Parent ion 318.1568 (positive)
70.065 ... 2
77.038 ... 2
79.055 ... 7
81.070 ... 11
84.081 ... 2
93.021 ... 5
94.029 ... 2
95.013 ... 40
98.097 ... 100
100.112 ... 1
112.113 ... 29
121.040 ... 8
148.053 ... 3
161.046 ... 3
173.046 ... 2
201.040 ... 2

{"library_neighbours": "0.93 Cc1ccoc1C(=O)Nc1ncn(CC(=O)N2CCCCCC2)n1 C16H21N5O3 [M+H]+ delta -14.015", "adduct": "[M+H]+", "formula": "C15H19N5O3", "smiles": "O=C(Nc1ncn(CC(=O)N2CCCCCC2)n1)c1ccco1", "instrument": "Bruker timsTOF Pro 2", "collision_energy": "60 eV", "ccs": "178.5"}
